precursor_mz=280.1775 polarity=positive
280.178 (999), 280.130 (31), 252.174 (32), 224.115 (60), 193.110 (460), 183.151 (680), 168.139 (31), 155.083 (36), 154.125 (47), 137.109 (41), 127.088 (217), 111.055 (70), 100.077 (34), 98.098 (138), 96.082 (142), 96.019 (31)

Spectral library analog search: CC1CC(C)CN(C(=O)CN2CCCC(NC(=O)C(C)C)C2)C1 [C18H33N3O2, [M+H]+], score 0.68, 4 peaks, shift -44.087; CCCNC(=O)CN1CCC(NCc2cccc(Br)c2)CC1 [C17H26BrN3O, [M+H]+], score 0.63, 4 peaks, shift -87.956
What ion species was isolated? [M+H]+
Which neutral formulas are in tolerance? C13H21N5O2 (+2.5 ppm), C12H26ClN3O2 (-4.1 ppm), C13H29NOS2 (+4.2 ppm), C12H25NO6 (+7.3 ppm); 8 CHNOPSFCl formulas within 10 ppm
Determine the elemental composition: C13H21N5O2
Characteristic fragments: 100.077 = methylene-morpholinium
Substructure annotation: amide, tertiary amine, morpholine, pyrrolidine
Molecular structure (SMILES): CCC1CN(C(=O)c2c[nH]nn2)CC1N1CCOCC1
Instrument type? Bruker timsTOF Pro 2
Collision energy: 20 eV
Collision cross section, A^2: 233.1
